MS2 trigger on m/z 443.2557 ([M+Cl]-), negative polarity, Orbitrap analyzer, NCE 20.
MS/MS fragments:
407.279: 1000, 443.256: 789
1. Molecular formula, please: C24H40O5
2. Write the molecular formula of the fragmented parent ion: C24H40ClO5-
3. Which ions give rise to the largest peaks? 407.279 C24H39O5-
4. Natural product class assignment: Terpenoids > Steroids
5. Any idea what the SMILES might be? CC(CCC(=O)O)C1CCC2C3C(O)CC4CC(O)CCC4(C)C3CC(O)C12C
6. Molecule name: cholic acid
7. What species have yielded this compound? Homo sapiens, Caenorhabditis elegans
